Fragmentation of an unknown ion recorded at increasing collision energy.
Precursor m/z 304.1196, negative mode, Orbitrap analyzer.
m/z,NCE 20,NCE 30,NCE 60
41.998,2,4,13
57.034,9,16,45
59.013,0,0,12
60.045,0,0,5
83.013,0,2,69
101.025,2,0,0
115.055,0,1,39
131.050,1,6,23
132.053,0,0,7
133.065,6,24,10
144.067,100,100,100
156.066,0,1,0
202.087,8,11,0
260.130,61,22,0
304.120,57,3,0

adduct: [M-H]-
fragments: 260.130 C15H18NO3-, 202.087 C12H12NO2-, 144.067 C6H10NO3-, 133.065 C9H9O-, 131.050 C9H7O-, 115.055 C9H7-, 83.013 C4H3O2-, 59.013 C2H3O2-
formula: C16H19NO5
smiles: O=C(O)CC1COCCN1C(=O)C1OCCc2ccccc21
